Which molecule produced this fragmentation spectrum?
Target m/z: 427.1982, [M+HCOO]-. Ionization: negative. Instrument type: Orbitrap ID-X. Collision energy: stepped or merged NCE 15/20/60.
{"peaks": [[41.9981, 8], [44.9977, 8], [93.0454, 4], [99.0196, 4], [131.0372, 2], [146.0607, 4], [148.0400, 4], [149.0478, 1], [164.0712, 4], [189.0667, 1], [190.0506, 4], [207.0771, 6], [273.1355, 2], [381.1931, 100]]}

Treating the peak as [M+HCOO]- leaves a neutral of 427.1982 - 44.9982 = 382.2000 Da.
Against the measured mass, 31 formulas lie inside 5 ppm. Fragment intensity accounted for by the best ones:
C19H28F2N4S -0.7 ppm, 100%
C16H27ClN8O +0.9 ppm, 100%
C21H26N4O3 -1.3 ppm, 100%
Tie-break: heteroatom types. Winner C21H26N4O3 (-1.3 ppm, RDBE 11); runner-up C19H28F2N4S needs more element kinds.
Going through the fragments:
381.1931 C21H25N4O3-, loss of formic acid from the adduct (CH2O2)
207.0771 C10H11N2O3-, loss of C12H16N2O2
190.0506 C10H8NO3-, loss of C12H19N3O2
93.0454 C5H5N2-, loss of C17H22N2O5
41.9981 CNO-, loss of C21H27N3O4; cyanate
Cleaved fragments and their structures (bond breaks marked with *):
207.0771 *NC(=O)CNC(=O)c1cccc(OC)c1
190.0506 *C(=O)CNC(=O)c1cccc(OC)c1
93.0454 *N(*)c1ccncc1
With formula C21H26N4O3, the structure that explains the spectrum is COc1cccc(C(=O)NCC(=O)NCC2CCN(c3ccncc3)CC2)c1.
